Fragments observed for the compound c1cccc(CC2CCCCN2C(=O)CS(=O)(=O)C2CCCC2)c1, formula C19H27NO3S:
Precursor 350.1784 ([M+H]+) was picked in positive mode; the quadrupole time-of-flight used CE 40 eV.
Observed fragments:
m/e	intensity	annotation
81.070	10.3	C6H9+
84.081	8.1	C5H10N+
91.054	100.0	C7H7+
113.084	11.0	C6H11NO+
117.070	69.6	C9H9+
126.092	41.1	C7H12NO+
129.070	15.0	C10H9+
130.078	13.8	C10H10+
131.086	16.2	C10H11+
143.086	11.9	C11H11+
157.101	16.8	C12H13+
158.109	25.4	C12H14+
159.117	18.0	C12H15+
174.128	7.5	C12H16N+
176.144	49.5	C12H18N+
202.123	28.9	C13H16NO+
218.155	29.9	C14H20NO+
Ion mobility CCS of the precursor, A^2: 178.3
